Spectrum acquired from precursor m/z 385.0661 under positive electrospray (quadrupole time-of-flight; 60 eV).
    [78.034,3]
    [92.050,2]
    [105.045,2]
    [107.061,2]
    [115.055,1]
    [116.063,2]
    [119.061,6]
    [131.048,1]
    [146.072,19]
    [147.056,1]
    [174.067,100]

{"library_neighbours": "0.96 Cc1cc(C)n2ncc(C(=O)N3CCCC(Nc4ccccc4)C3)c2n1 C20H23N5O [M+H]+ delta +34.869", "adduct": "[M+H]+", "formula": "C18H17BrN4O", "fragments": "174.067 C9H8N3O+; 146.072 C8H8N3+", "smiles": "C1(NC(=O)c2cnn3c(C)cc(C)nc23)CC1c1ccc(Br)cc1"}
